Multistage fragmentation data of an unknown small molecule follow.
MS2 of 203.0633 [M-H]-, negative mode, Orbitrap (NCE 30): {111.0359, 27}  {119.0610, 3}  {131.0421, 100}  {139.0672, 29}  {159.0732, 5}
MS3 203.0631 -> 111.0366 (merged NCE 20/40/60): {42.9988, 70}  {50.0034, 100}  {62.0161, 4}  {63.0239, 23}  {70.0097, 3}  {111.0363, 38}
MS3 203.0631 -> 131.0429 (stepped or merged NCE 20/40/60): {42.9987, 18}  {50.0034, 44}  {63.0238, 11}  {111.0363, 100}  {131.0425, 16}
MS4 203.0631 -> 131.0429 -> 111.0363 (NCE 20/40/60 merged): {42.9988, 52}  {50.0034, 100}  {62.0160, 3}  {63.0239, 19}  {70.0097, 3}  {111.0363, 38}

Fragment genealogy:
C8H9F2N2O2- -(C3H5FO2)-> C5H4FN2-
C8H9F2N2O2- -(C3H4O2)-> C5H5F2N2- -(FH)-> C5H4FN2-
1. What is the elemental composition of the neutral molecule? C8H10F2N2O2
2. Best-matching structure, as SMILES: Cc1cc(C(F)F)nn1C(C)C(=O)O
